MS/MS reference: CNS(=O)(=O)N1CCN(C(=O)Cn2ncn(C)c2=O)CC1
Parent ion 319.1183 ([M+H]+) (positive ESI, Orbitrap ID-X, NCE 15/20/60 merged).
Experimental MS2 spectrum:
55.0289 13
87.0914 12
112.0503 53
140.0454 3
180.9842 3
226.1299 100
319.1182 11
